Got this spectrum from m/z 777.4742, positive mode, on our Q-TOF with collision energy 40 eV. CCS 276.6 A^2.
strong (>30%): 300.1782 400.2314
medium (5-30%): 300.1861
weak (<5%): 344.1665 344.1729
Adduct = [2M+Na]+
Neutral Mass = 377.2427
Formula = C19H31N5O3
